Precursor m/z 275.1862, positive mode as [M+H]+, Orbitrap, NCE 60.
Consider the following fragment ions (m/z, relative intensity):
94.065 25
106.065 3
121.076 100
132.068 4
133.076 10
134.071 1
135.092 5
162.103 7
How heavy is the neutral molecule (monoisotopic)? 274.1794
Ion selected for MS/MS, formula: C15H23N4O+
Fragmentation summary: 133.076 C8H9N2+, 121.076 C7H9N2+, 94.065 C6H8N+
m/z 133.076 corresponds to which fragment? C8H9N2+
Anyone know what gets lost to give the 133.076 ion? C7H14N2O
Which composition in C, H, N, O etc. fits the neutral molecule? C15H22N4O
What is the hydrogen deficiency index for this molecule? 7
Notes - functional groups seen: amide, tertiary amine, aniline nitrogen, pyridine
Resolved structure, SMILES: Nc1ccnc2c1CN(CC(=O)NCC1CCC1)CC2
